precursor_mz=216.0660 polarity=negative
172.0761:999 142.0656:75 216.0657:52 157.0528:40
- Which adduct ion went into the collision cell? [M-H]-
- Monoisotopic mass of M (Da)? 217.0739
- Formulas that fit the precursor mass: C7H12ClN5O (+1.1 ppm), C10H13F2NS (-1.8 ppm), C12H11NO3 (-2.8 ppm), C7H11F4NO2 (+3.2 ppm); 5 CHNOPSFCl formulas within 5 ppm
- State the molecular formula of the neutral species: C12H11NO3
- Key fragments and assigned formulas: 172.0761 C11H10NO-; 157.0528 C10H7NO-; 142.0656 C10H8N-
- Best-matching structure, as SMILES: COc1ccc2nc(C)cc(C(=O)O)c2c1
- Instrument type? Orbitrap ID-X
- Collision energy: NCE 20
